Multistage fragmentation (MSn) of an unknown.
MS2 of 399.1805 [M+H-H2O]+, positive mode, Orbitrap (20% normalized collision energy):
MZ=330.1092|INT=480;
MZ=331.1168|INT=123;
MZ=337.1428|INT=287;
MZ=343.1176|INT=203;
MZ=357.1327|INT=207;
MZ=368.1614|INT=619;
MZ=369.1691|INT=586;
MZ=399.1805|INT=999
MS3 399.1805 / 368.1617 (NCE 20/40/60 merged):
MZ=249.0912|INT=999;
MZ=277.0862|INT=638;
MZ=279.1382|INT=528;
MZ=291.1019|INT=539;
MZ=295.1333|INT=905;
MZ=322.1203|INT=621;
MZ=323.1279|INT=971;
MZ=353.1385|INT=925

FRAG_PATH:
C23H27O6+, minus CH3O gives C22H24O5+
- So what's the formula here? C23H28O7
- Molecule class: Hydrolyzable tannins
- Anyone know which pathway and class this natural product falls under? Shikimates and Phenylpropanoids > Lignans
- Tentative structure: COc1cc2c(c(OC)c1OC)-c1c(cc3c(c1OC)OCO3)CC(C)C(C)(O)C2
- Compound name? Schisandrol B
- Biological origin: Schisandra chinensis, Kadsura interior and 4 more
